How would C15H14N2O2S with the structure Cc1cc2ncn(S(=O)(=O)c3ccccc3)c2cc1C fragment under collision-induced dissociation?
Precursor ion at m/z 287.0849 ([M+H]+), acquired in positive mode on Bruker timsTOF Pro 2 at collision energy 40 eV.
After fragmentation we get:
mz_array: [77.039, 131.061, 146.084, 145.076]
intensity_array: [1000, 939, 867, 496]
CCS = 161.7
